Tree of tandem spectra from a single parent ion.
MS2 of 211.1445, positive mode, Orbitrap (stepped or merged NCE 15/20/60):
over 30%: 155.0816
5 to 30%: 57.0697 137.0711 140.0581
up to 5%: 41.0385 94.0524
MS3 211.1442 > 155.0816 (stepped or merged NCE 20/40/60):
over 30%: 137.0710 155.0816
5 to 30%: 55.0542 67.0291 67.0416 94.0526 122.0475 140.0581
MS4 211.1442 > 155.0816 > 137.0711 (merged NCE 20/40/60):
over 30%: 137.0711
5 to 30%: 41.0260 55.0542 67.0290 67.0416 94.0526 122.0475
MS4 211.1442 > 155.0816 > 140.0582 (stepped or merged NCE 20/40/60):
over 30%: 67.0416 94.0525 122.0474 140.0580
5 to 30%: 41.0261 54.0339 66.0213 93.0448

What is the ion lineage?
C11H19N2O2+ -(C4H8)-> C7H11N2O2+ -(H2O)-> C7H9N2O+
C11H19N2O2+ -(C4H8)-> C7H11N2O2+ -(CH3)-> C6H8N2O2+
Name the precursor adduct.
[M+H]+
Provide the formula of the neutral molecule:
C11H18N2O2
Propose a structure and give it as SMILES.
n1c(C(=O)O)cc(C(C)C)n1C(C)(C)C
What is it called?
1-tert-butyl-5-(propan-2-yl)-1H-pyrazole-3-carboxylic acid
